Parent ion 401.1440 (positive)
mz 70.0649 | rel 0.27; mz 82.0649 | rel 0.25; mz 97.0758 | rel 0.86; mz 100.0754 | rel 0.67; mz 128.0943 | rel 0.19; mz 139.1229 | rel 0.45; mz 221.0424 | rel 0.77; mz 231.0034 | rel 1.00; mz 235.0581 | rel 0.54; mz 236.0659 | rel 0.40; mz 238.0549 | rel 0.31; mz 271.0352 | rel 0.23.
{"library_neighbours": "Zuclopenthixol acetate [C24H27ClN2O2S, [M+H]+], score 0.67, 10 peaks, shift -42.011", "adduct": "[M+H]+", "neutral_mass": "400.1376", "formula": "C22H25ClN2OS", "smiles": "c12cc(Cl)ccc1Sc1ccccc1C2=CCCN1CCN(CCO)CC1", "name": "Zuclopenthixol", "instrument": "Orbitrap ID-X", "collision_energy": "60% (normalized)"}
